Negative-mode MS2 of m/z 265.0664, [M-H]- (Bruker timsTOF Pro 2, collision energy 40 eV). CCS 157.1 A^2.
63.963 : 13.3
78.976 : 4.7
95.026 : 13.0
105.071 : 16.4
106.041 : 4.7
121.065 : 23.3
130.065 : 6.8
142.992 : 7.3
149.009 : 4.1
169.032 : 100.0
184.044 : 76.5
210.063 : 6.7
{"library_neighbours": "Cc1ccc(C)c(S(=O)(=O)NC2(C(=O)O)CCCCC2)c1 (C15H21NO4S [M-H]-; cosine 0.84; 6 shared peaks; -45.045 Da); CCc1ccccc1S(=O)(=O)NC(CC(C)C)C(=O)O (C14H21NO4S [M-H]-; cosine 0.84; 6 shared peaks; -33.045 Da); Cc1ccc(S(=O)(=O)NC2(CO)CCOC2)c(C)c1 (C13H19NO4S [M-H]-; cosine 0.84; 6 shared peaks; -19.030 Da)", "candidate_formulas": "C12H14N2O3S (+4.4 ppm), C11H16ClFO4 (+5.9 ppm), C11H17Cl2FN2 (-6.0 ppm), C9H18N2O3S2 (-8.3 ppm); 31 CHNOPSFCl formulas within 10 ppm", "formula": "C12H14N2O3S", "fragments": "184.044 C8H10NO2S-; 169.032 C8H9O2S-; 105.071 C8H9-; 95.026 C4H3N2O-; 63.963 O2S-", "rdbe": "7", "smiles": "CCc1ccccc1S(=O)(=O)NCc1cocn1"}
